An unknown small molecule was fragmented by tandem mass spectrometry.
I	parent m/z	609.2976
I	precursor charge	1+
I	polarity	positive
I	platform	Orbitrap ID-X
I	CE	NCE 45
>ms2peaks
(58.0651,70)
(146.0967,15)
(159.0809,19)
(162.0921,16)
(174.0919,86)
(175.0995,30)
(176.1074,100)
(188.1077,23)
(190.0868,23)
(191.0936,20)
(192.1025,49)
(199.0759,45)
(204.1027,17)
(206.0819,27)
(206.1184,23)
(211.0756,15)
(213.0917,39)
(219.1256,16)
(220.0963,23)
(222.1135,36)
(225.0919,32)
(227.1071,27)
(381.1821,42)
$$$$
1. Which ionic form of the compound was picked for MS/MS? [M+H]+
2. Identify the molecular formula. C37H40N2O6
3. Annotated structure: COc1cc2c3cc1Oc1c(OC)c(OC)cc4c1C(Cc1ccc(O)c(c1)Oc1ccc(cc1)CC3N(C)CC2)N(C)CC4
4. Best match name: Berbamine
